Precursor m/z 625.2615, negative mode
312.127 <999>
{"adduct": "[2M-H]-", "formula": "C16H16FN5O", "precursor_ion": "C32H31F2N10O2-", "instrument": "Bruker timsTOF Pro 2", "collision_energy": "20 eV", "ccs": "245.2"}
